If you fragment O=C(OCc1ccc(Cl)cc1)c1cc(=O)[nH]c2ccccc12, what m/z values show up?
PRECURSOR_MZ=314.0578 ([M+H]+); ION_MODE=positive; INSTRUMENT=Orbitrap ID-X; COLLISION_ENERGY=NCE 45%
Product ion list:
abundant, > 30 %: [125.015 [C7H6Cl+]]
less abundant, 5–30 %: [144.044 [C9H6NO+], 145.052 [C9H7NO+], 172.039 [C10H6NO2+]]
low abundance, ≤ 5 %: [116.049 [C8H6N+], 180.021, 208.016, 314.057 [C17H13ClNO3+]]
